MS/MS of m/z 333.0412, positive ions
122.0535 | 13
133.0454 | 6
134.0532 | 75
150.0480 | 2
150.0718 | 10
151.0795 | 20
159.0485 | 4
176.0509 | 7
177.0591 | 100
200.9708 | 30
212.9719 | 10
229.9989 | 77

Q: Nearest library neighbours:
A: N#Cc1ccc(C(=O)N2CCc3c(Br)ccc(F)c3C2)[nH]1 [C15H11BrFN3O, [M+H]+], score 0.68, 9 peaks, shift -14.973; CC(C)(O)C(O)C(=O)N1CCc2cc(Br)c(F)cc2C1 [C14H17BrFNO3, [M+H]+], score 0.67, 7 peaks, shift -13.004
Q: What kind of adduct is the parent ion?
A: [M+H]+
Q: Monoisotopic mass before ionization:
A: 332.0336
Q: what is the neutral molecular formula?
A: C13H15BrF2N2O
Q: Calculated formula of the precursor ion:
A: C13H16BrF2N2O+
Q: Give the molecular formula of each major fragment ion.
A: 200.9708 C8H7BrF+, 177.0591 C10H8FNO+, 151.0795 C9H10FN+, 150.0718 C9H9FN+, 134.0532 C9H7F+
Q: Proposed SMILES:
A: O=C(NCCCF)N1CCc2c(Br)ccc(F)c2C1
Q: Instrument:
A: Bruker timsTOF Pro 2
Q: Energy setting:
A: 40 eV
Q: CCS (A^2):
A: 163.8
